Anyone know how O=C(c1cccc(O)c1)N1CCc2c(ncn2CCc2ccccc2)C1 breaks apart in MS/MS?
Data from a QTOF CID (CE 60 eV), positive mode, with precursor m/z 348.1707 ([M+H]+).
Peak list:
77.039=363
79.055=326
93.034=479
95.061=39
103.055=334
105.071=999
121.030=607
